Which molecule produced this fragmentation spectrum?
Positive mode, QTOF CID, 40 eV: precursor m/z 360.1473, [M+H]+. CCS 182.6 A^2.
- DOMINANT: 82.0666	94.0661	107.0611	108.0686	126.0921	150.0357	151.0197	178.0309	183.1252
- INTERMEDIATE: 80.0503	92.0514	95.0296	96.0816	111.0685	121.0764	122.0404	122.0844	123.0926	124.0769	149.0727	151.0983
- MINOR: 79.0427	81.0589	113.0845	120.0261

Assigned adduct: [M+H]+. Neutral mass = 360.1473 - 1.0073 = 359.1400 Da.
Formula: C17H18FN5O3, +1.8 ppm, RDBE 11 (one of 67 candidates at 10 ppm).
How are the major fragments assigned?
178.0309 C9H5FNO2+, loss of C8H14N4O
151.0983 C7H11N4+, loss of C10H8FNO3
150.0357 C8H5FNO+, loss of C9H14N4O2
126.0921 C7H12NO+, loss of C10H7FN4O2
82.0666 C5H8N+, loss of C12H11FN4O3
The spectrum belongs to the C17H18FN5O3 compound COC1CN(C(=O)Cc2noc3ccc(F)cc23)CC1c1cn(C)nn1.
